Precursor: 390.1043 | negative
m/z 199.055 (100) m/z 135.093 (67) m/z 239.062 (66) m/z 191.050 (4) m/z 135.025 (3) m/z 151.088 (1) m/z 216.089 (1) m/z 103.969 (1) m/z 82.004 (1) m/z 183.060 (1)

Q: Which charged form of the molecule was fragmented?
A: [M-H]-
Q: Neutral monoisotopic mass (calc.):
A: 391.1114
Q: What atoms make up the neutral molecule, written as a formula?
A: C17H18FN5O3S
Q: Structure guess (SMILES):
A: CC1CCCc2nc(S(=O)(=O)Nc3noc(Cc4ccc(F)cc4)n3)cn21
Q: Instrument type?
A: Bruker timsTOF Pro 2
Q: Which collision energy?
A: 40 eV
Q: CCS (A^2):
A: 195.3
